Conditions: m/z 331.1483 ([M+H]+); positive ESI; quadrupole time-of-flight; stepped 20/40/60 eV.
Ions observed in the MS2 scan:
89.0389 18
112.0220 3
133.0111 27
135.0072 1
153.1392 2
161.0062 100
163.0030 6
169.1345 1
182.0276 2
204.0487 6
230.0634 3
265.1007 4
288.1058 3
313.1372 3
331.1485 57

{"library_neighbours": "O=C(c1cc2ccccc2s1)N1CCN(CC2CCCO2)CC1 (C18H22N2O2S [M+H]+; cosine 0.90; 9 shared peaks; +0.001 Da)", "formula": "C18H22N2O2S", "rdbe": "9", "smiles": "O=C(c1cc2ccccc2s1)N1CCN(C2CCCC2O)CC1"}
